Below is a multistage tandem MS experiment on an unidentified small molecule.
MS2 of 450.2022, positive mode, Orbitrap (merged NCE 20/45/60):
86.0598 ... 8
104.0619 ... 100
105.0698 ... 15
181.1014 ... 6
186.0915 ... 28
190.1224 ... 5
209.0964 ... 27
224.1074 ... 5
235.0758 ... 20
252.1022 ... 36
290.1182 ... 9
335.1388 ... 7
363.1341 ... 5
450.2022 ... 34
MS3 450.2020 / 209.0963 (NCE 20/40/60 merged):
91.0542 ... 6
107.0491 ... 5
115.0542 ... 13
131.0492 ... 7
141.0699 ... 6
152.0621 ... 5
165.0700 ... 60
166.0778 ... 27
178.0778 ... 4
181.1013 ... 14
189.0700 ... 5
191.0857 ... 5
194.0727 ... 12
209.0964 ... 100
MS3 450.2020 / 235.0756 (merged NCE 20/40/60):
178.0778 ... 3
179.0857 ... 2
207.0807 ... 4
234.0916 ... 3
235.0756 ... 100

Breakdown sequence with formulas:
C25H28N3O5+, minus C10H15N3O4 gives C15H13O+
C25H28N3O5+, minus C9H17N3O3 gives C16H11O2+
Which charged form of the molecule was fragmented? [M+H]+. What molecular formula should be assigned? C25H27N3O5. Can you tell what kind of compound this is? Isoindoles and derivatives. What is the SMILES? C1CN(Cc2ccc(COc3cccc4c3CN(C3CCC(=O)NC3=O)C4=O)cc2)CCO1. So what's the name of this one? Iberdomide.
